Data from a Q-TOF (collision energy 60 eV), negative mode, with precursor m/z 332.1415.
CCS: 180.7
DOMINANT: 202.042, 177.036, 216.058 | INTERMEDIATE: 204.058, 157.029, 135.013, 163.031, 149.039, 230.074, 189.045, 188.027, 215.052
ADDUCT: [M-H]-
FORMULA: C17H20FN3O3
SMILES: COc1ccc2c(NC3CCOC4(CCOC4)C3)ncnc2c1F
